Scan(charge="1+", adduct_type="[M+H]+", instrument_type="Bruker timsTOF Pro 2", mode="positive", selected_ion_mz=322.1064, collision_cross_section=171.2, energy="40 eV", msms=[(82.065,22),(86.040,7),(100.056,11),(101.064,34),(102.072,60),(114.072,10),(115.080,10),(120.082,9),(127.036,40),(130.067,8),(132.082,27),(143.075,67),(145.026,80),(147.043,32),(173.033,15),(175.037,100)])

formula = C14H15F4NO3
smiles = FC(F)(F)c1ccc(OCC(=O)N2CC(F)CC2CO)cc1
